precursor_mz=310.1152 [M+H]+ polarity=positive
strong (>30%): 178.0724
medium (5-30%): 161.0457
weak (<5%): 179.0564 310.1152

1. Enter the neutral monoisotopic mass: 309.1073
2. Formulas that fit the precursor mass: C14H25Cl2NS (-1.8 ppm), C12H15N5O5 (+2.0 ppm), C10H20N3O6P (-3.4 ppm), C15H20ClN3S (+4.1 ppm); 20 CHNOPSFCl formulas within 5 ppm
3. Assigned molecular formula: C12H15N5O5
4. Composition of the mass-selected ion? C12H16N5O5+
5. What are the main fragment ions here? 178.0724 C7H8N5O+, 161.0457 C7H5N4O+
6. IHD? 8
7. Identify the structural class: Nucleosides, nucleotides, and analogues / Pyrrolopyrimidine nucleosides and nucleotides
8. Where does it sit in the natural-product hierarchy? Carbohydrates; Nucleosides; Purine nucleos(t)ides
9. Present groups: amide; alcohol; pyrimidine
10. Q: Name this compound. sangivamycin
11. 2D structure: NC(=O)c1cn(C2OC(CO)C(O)C2O)c2ncnc(N)c12
12. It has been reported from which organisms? Streptomyces sparsogenes
13. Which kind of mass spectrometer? Orbitrap ID-X
14. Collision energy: NCE 30%
